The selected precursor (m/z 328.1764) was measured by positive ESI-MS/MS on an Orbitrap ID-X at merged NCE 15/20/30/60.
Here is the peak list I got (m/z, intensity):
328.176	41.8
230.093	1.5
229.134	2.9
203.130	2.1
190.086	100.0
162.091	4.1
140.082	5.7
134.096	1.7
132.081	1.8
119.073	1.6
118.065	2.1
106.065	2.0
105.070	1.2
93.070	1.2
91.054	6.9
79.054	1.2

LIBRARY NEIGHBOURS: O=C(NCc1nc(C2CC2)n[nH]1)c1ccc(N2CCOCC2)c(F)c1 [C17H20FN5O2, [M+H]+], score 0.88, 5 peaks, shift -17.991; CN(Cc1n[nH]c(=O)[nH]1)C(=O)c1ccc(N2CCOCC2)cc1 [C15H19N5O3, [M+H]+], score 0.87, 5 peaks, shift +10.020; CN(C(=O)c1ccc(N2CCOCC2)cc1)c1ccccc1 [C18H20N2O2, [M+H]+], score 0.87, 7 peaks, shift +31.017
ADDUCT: [M+H]+
NEUTRAL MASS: 327.1695
FORMULA: C17H21N5O2
SMILES: O=C(c1ccc(N2CCOCC2)cc1)N1CC(Cn2ccnn2)C1
